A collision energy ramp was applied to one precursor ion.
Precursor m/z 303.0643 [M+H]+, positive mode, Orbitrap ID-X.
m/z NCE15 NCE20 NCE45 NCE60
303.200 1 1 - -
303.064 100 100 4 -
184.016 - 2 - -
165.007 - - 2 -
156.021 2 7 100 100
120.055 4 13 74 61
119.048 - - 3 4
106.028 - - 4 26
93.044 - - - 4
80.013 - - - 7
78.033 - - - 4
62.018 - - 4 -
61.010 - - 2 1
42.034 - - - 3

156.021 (C7H7ClNO+) becomes the base peak at high energy, while 303.064 (C14H12ClN4O2+) holds that role at low energy.
1. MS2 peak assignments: 156.021 C7H7ClNO+; 120.055 C6H6N3+; 106.028 C6H4NO+
2. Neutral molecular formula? C14H11ClN4O2
3. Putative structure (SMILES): COc1ccc(NC(=O)c2ccc3nccn3n2)cc1Cl
